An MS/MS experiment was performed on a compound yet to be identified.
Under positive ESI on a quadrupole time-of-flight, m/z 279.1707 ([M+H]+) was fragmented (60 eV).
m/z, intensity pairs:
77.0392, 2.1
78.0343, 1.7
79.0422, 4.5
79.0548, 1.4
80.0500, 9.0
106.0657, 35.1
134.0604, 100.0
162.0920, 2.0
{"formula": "C15H22N2O3", "smiles": "CC(C)C(O)C(=O)NC1CCCOC1c1ccncc1"}
